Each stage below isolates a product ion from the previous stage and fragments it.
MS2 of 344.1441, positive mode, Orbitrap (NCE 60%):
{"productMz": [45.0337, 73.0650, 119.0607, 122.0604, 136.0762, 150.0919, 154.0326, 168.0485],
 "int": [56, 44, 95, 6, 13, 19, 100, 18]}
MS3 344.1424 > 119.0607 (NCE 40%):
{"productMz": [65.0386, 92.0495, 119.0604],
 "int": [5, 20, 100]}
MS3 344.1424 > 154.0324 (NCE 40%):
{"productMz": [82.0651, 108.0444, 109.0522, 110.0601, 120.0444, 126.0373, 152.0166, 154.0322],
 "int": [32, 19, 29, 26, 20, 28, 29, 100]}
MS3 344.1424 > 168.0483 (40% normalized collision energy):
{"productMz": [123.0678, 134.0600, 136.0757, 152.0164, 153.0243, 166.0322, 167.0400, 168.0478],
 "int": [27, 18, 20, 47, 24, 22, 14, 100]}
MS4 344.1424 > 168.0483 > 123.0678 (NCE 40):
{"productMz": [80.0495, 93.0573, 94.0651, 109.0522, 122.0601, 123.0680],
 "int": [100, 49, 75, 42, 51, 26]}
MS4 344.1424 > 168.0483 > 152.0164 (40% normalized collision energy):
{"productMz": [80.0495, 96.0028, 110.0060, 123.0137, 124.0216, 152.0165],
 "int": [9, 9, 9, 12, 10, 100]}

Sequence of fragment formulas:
C18H22N3O2S+ -(C11H15NO2S)-> C7H7N2+
C18H22N3O2S+ -(C11H14N2O)-> C7H8NOS+
C18H22N3O2S+ -(C10H12N2O)-> C8H10NOS+ -(CHS)-> C7H9NO+
C18H22N3O2S+ -(C10H12N2O)-> C8H10NOS+ -(CH4)-> C7H6NOS+
{"adduct": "[M+H]+", "formula": "C18H21N3O2S", "class": "Organoheterocyclic compounds / Benzimidazoles", "smiles": "COCCCOc1ccnc(CSc2nc3ccccc3[nH]2)c1C"}
